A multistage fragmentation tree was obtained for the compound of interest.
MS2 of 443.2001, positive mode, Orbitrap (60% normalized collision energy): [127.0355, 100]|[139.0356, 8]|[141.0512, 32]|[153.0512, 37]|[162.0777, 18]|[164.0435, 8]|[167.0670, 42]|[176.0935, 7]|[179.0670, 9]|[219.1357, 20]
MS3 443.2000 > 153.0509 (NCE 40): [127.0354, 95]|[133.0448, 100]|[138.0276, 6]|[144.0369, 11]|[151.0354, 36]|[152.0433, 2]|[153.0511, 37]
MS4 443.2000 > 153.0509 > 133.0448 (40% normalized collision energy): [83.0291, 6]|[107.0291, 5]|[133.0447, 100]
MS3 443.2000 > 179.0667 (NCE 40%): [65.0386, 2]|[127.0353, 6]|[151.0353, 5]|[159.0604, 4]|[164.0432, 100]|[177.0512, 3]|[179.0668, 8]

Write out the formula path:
C22H25F2N6O2+ -(C13H18N6O2)-> C9H7F2+ -(FH)-> C9H6F+
C22H25F2N6O2+ -(C11H16N6O2)-> C11H9F2+
{"adduct": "[M+H]+", "formula": "C22H24F2N6O2", "smiles": "CC1CN(C(=O)C2(c3ccc(F)cc3F)CCOCC2)CCN1c1nccn2cnnc12"}
